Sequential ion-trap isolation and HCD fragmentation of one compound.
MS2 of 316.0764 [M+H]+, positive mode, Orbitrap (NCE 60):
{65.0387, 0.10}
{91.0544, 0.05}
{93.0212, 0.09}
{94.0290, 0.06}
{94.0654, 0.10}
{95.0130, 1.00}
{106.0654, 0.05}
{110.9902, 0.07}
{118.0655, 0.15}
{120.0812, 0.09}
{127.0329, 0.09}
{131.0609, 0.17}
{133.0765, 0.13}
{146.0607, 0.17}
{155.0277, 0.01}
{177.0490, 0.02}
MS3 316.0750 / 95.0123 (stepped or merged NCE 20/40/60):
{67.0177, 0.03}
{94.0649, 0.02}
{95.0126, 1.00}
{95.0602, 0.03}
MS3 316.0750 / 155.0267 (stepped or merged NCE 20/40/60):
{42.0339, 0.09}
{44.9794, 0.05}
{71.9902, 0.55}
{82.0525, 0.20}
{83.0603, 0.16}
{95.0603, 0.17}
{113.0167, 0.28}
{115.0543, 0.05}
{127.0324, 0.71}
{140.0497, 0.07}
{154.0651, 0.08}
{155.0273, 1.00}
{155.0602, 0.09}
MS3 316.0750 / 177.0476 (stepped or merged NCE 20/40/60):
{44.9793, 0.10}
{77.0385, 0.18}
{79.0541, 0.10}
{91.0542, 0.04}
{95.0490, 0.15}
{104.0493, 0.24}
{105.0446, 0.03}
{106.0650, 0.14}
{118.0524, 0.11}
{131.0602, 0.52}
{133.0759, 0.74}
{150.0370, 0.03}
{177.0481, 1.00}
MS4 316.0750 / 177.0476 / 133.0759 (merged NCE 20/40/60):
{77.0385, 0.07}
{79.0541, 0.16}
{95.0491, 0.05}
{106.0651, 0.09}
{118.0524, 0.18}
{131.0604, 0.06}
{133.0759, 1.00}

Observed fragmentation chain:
C15H14N3O3S+, minus C9H7NO2 gives C6H7N2OS+
Question: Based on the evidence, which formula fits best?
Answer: C15H13N3O3S
Question: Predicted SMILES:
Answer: Cc1ccccc1NC(=O)CSc1nnc(-c2ccco2)o1
